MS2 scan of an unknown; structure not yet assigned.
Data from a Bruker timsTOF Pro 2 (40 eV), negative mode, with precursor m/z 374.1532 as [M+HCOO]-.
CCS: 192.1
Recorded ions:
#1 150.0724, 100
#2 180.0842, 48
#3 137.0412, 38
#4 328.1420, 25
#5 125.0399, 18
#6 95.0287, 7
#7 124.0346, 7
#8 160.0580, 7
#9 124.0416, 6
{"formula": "C18H20FN3O2", "smiles": "Cc1ccc(CNC(=O)N2CCOC(c3cccc(F)c3)C2)cn1"}
